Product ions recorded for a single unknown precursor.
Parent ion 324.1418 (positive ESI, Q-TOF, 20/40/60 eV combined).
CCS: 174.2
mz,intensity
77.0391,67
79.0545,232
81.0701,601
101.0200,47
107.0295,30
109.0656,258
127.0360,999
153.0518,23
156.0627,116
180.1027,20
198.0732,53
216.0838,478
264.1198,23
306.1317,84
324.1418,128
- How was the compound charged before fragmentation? [M+H]+
- Anyone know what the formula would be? C17H19F2NO3
- Structure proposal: c1cc(CN(CCC(=O)O)C(=O)C2CC2C2CC2)cc(F)c1F
